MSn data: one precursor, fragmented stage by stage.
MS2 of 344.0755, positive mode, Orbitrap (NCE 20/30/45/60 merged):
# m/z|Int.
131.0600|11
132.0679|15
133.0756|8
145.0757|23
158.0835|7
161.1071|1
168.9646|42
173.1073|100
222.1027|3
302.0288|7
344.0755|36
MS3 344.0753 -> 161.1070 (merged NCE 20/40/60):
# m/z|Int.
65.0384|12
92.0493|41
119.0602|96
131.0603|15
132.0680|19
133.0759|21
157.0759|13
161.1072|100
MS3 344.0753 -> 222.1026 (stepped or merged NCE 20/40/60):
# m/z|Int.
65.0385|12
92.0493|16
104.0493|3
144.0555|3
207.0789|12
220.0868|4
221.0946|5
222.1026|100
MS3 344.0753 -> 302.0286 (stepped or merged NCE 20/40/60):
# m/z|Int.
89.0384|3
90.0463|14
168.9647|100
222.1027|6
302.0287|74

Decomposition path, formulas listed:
C17H19BrN3+ -(C7H6BrN)-> C10H13N2+
C17H19BrN3+ -(C3H7Br)-> C14H12N3+
C17H19BrN3+ -(C3H6)-> C14H13BrN3+
ADDUCT: [M+H]+
FORMULA: C17H18BrN3
SMILES: CCCn1c(CNc2ccc(Br)cc2)nc2ccccc21
